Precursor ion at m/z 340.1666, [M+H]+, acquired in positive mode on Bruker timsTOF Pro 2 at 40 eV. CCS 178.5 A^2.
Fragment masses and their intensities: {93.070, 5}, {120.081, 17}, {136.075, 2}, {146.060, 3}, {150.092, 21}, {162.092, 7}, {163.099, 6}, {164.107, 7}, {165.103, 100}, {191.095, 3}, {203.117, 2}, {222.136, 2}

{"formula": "C19H21N3O3", "smiles": "COc1c(C)cnc(CNC(=O)C(C)Oc2ccccc2C#N)c1C"}
